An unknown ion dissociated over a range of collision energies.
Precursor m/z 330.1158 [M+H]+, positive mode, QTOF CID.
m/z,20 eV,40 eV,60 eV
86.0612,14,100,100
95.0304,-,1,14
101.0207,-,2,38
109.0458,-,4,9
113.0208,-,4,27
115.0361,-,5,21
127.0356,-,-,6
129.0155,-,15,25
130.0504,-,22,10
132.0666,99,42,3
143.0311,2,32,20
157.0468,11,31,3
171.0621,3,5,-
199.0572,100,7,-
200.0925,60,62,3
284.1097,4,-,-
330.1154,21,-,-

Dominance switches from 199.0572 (C10H9F2O2+) to 86.0612 (C4H8NO+) across the collision energy range.
{"fragments": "199.0572 C10H9F2O2+, 157.0468 C8H7F2O+, 143.0311 C7H5F2O+, 132.0666 C5H10NO3+, 130.0504 C5H8NO3+, 129.0155 C6H3F2O+, 115.0361 C6H5F2+, 113.0208 C6H3F2+", "formula": "C15H17F2NO5", "smiles": "O=C(O)C1COCCN1C(=O)CCCOc1ccc(F)cc1F"}
